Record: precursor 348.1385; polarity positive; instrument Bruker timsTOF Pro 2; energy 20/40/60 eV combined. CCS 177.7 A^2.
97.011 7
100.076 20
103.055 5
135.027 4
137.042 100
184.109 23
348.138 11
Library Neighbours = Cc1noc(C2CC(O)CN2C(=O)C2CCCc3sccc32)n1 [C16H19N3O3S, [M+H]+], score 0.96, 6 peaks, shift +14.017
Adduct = [M+H]+
Formula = C17H21N3O3S
Groups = amide; methoxy; pyrrolidine; thiophene
Smiles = COC1CC(c2nc(C)no2)N(C(=O)C2CCCc3sccc32)C1
